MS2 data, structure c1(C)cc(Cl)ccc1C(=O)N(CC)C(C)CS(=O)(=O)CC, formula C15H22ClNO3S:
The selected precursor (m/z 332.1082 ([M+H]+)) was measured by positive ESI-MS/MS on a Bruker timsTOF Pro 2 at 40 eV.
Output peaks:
153.0109	999
125.0157	393
105.0702	51
89.0389	32
